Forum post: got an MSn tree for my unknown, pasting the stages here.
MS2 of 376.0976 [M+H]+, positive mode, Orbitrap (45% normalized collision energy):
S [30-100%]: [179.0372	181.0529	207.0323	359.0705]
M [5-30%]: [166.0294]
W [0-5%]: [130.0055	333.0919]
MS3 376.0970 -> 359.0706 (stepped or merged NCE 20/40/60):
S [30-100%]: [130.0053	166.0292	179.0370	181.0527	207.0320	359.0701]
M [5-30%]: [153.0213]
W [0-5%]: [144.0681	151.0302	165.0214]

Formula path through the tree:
C17H16ClFN5O2+ -(H3N)-> C17H13ClFN4O2+
Question: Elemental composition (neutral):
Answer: C17H15ClFN5O2
Question: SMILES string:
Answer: CCc1nc2ccc(Cl)cn2c1C(=O)Nc1ccc(F)c(NC(N)=O)c1
